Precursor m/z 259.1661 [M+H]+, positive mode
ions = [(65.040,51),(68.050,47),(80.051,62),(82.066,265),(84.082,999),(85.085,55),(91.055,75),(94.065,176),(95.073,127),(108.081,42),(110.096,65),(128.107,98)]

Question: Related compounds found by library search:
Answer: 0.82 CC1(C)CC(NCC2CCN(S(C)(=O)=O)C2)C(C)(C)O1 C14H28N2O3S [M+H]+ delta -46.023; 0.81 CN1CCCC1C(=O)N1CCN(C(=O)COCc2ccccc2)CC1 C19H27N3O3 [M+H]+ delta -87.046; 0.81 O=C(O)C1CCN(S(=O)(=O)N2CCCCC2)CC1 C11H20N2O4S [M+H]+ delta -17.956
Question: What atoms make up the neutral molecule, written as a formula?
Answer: C12H22N2O4
Question: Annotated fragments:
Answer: 128.107 C7H14NO+; 95.073 C6H9N+; 94.065 C6H8N+; 84.082 C5H10N+; 82.066 C5H8N+
Question: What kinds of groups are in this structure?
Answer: amide; methoxy; morpholine
Question: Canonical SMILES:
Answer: COCC1CN(C(=O)CNC(C)=O)CC(C)(C)O1
Question: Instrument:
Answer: Bruker timsTOF Pro 2
Question: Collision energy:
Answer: 60 eV
Question: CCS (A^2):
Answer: 160.9
